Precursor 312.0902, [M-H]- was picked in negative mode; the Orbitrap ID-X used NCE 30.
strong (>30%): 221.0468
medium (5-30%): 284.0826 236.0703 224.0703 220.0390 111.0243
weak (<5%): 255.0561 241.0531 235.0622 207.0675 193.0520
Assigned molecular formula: C15H12FN5O2. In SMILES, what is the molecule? COc1ccc(C(=O)Nc2cccc(-c3nn[nH]n3)c2)c(F)c1.
